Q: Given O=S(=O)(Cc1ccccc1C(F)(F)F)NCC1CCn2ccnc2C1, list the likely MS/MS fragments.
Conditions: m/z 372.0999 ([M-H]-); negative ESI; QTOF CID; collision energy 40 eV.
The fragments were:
STRONG (>30%): 63.964,91.981,145.026,372.101. MEDIUM (5-30%): 134.040,154.045,159.042,213.059.
CCS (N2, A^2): 189.3
